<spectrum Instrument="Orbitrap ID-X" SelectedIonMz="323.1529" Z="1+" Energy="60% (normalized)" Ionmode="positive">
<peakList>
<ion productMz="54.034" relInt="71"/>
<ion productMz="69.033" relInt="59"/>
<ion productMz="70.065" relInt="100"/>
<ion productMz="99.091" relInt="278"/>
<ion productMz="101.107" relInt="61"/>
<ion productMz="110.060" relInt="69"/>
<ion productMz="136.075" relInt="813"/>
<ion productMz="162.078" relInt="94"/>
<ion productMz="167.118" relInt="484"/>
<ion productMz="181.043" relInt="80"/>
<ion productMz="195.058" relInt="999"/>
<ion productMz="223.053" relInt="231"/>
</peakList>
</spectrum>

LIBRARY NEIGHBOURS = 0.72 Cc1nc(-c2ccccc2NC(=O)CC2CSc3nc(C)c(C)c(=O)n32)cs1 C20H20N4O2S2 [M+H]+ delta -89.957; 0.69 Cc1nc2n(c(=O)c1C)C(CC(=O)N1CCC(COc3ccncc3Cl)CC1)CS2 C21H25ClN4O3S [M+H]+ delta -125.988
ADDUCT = [M+H]+
NEUTRAL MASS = 322.1463
CANDIDATE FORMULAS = C10H23ClN8S (+0.4 ppm), C15H22N4O2S (-2.2 ppm), C16H28Cl2O2 (-3.1 ppm); 17 CHNOPSFCl formulas within 5 ppm
FORMULA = C15H22N4O2S
SMILES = Cc1nc2n(c(=O)c1C)C(CC(=O)N1CCN(C)CC1)CS2
